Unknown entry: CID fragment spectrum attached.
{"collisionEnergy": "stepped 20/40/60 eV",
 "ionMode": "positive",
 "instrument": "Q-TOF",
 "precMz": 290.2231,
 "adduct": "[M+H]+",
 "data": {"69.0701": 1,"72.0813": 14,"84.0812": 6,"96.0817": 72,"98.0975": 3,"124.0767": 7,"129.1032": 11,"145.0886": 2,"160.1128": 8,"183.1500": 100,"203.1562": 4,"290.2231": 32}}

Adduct [M+H]+ -> M = 290.2231 - 1.0073 = 289.2158 Da
Within 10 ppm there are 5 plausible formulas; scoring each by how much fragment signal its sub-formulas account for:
C17H27N3O +1.4 ppm, 100%
C14H28FN3O2 -2.5 ppm, 92%
C15H32NO2P -4.3 ppm, 44%
C10H24FN9 +6.8 ppm, 92%
Only C17H27N3O explains m/z 129.1032, assigning it to C6H13N2O+; C10H24FN9 does not.
On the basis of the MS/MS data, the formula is C17H27N3O (+1.4 ppm; 6 rings and double bonds).
With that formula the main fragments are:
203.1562 C13H19N2+, loss of C4H9NO
183.1500 C10H19N2O+, loss of C7H9N
160.1128 C11H14N+, loss of C6H14N2O
129.1032 C6H13N2O+, loss of C11H15N
124.0767 C7H10NO+, loss of C10H18N2
98.0975 C6H12N+, loss of C11H16N2O
96.0817 C6H10N+, loss of C11H18N2O
84.0812 C5H10N+, loss of C12H18N2O; tetrahydropyridinium (piperidine type)
72.0813 C4H10N+, loss of C13H18N2O
Portions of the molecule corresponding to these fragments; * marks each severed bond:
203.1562 *CN1CCC(Nc2ccc(C)cc2)CC1
183.1500 *C1CCN(CC(=O)NCCC)CC1
124.0767 *C(=O)CN1CCC(*)CC1
98.0975 *CN1CCC(*)CC1
Structure: CCCNC(=O)CN1CCC(Nc2ccc(C)cc2)CC1 (C17H27N3O).
Be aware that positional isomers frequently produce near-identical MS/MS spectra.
